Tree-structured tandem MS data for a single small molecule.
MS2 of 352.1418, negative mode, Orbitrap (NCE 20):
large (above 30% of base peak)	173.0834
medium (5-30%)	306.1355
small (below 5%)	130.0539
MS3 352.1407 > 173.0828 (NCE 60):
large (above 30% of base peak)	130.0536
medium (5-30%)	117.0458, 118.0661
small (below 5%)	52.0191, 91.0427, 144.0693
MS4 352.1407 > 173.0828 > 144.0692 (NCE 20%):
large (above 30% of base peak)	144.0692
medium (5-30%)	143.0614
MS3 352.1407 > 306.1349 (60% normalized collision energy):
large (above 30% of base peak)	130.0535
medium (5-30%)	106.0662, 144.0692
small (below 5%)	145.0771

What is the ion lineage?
C18H18N5O3- -(C9H9NO3)-> C9H9N4- -(HN2)-> C9H8N2-
C18H18N5O3- -(CH2O2)-> C17H16N5O-
Q: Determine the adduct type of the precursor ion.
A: [M+HCOO]-
Q: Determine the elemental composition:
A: C17H17N5O
Q: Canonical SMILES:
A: Cc1cn(-c2ccc(NC(=O)Nc3ccccc3C)cc2)nn1
Q: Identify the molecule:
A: DDX3-IN-1
